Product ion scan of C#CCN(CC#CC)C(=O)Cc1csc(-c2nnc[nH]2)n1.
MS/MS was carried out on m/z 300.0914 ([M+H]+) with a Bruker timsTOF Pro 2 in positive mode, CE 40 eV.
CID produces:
strong (>30%): 165.024
medium (5-30%): 70.995 108.081 193.018
weak (<5%): 93.058 95.036 167.021
CCS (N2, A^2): 173.0
